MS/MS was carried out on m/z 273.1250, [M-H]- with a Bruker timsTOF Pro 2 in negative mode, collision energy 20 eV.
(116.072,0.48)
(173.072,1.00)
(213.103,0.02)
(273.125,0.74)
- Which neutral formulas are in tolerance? C15H18N2O3 (+1.9 ppm), C13H23O4P (-4.1 ppm), C12H22ClF3O (+4.2 ppm); 18 CHNOPSFCl formulas within 10 ppm
- Which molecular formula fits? C15H18N2O3
- Can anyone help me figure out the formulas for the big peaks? 173.072 C10H9N2O-, 116.072 C5H10NO2-
- Loss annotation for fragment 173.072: C5H8O2
- Assigned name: 3-[2-(1H-indol-1-yl)acetamido]-3-methylbutanoic acid
- SMILES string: CC(C)(CC(=O)O)NC(=O)Cn1ccc2ccccc21
